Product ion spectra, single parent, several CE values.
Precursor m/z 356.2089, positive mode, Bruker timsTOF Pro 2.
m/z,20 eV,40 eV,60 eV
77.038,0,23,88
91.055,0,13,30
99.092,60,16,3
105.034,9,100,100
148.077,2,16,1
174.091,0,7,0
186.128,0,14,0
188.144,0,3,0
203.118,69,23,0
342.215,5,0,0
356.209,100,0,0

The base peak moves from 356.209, C19H26N5O2+, at the lowest energy to 105.034, C7H5O+, at the highest.
1. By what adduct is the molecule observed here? [M+H]+
2. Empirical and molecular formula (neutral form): C19H25N5O2
3. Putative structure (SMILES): Cc1nn(C)c(C)c1NC(=O)CN1CCN(C(=O)c2ccccc2)CC1
4. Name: 2-(4-benzoylpiperazin-1-yl)-N-(1,3,5-trimethyl-1H-pyrazol-4-yl)acetamide
